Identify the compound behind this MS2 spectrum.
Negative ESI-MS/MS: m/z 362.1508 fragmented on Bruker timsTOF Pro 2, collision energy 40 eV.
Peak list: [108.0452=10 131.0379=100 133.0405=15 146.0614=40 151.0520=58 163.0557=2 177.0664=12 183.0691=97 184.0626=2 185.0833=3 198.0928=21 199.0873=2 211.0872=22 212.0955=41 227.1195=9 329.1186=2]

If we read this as [M-H]-, the neutral should be 362.1508 + 1.0073 = 363.1581 Da.
For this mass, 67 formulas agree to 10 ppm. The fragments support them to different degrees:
C21H21N3O3 -0.6 ppm, 100%
C16H22ClN7O +1.8 ppm, 100%
C15H22N7O2P +2.2 ppm, 100%
Result: C21H21N3O3 (-0.6 ppm, RDBE 13). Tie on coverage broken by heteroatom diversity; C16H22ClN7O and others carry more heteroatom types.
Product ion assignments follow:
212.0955 C13H12N2O-, loss of C8H8NO2
211.0872 C13H11N2O-, loss of C8H9NO2
198.0928 C13H12NO-, loss of C8H8N2O2
183.0691 C12H9NO-, loss of C9H11N2O2
151.0520 C7H7N2O2-, loss of C14H13NO
146.0614 C9H8NO-, loss of C12H12N2O2
131.0379 C8H5NO-, loss of C13H15N2O2
Candidate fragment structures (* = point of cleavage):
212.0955 *Oc1ccc2[nH]cc(C3=CCN(*)CC3)c2c1
211.0872 *Oc1ccc2[nH]cc(C3=CCN(*)CC3)c2c1
151.0520 *N(*)C(=O)c1ccc(C)[nH]c1=O
146.0614 *c1c[nH]c2ccc(OC)cc12
Final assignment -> 3-[4-(5-methoxy-1H-indol-3-yl)-1,2,3,6-tetrahydropyridine-1-carbonyl]-6-methyl-1,2-dihydropyridin-2-one, C21H21N3O3, c1cc2[nH]cc(C3=CCN(C(=O)c4ccc(C)[nH]c4=O)CC3)c2cc1OC
